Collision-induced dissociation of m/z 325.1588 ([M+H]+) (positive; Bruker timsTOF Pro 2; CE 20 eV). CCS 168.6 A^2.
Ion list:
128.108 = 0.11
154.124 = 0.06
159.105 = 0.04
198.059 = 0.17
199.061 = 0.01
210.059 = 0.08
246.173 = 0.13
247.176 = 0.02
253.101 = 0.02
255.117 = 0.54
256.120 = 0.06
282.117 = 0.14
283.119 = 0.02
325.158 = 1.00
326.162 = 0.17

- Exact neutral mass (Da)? 324.1508
- Formula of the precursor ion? C16H25N2O3S+
- Top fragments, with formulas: 282.117 C14H20NO3S+, 255.117 C12H19N2O2S+, 246.173 C15H22N2O+, 210.059 C10H12NO2S+, 198.059 C9H12NO2S+, 159.105 C11H13N+, 154.124 C9H16NO+, 128.108 C7H14NO+
- Any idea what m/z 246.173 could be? C15H22N2O+
- Assign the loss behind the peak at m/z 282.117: C2H5N
- Give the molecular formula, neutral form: C16H24N2O3S
- IHD? 6
- Which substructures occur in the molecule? amide; aniline nitrogen; benzene ring
- Enter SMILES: CC(C)C(=O)N1CCCN(c2ccccc2S(C)(=O)=O)CC1
- Name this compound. 1-[4-(2-methanesulfonylphenyl)-1,4-diazepan-1-yl]-2-methylpropan-1-one
